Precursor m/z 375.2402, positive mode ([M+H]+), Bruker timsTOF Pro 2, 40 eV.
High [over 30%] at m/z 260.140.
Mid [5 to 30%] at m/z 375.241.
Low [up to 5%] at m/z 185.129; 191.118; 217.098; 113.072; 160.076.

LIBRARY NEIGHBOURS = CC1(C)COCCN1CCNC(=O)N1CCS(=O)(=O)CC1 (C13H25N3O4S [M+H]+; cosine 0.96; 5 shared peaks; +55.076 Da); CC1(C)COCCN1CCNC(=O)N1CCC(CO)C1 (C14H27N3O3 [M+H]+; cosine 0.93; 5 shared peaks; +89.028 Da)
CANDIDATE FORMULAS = C20H30N4O3 (+3.0 ppm), C20H38O2S2 (+4.3 ppm), C17H34N4O3S (-6.0 ppm), C19H34O7 (+6.6 ppm); 31 CHNOPSFCl formulas within 10 ppm
FORMULA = C20H30N4O3
PRECURSOR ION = C20H31N4O3+
FRAGMENTS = 260.140 C14H18N3O2+, 217.098 C12H13N2O2+, 191.118 C11H15N2O+, 185.129 C9H17N2O2+
RDBE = 8
SMILES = CC1(C)COCCN1CCNC(=O)N1CC2CC(C1)c1cccc(=O)n1C2
